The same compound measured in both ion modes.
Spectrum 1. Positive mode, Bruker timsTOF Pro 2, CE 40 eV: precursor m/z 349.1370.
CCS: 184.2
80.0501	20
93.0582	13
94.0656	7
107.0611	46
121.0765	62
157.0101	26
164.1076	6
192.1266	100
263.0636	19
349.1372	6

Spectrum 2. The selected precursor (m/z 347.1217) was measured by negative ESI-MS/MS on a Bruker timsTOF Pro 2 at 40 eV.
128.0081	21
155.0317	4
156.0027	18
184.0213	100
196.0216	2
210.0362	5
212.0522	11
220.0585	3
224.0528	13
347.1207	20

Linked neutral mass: 348.1297 from 349.1370 as [M+H]+; 348.1290 from 347.1217 as [M-H]-
- Molecular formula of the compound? C18H18F2N2O3
- Major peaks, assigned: from the [M+H]+ precursor, 263.0636 C13H9F2N2O2+; 157.0101 C7H3F2O2+; 121.0765 C7H9N2+; 94.0656 C6H8N+
- Write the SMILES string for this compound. O=C(c1cc(F)c(O)c(F)c1)N(Cc1ccncc1)CC1CCCO1
